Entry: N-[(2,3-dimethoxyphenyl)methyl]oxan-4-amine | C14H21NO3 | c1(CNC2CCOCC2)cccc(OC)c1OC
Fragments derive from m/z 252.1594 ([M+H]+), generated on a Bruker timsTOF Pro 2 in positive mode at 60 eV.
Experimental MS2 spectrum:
>30%	135.0452 [C8H7O2+], 91.0554 [C7H7+]
5-30%	136.0525 [C8H8O2+], 105.0343 [C7H5O+], 78.0473 [C6H6+], 77.0399 [C6H5+]
<5%	79.0551 [C6H7+]
